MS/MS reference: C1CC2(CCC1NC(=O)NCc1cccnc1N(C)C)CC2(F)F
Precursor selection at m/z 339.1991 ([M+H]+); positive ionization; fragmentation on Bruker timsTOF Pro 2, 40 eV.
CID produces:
178.0987:87 135.0921:999 123.0921:288 92.0500:176
Ion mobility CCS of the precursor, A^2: 186.4
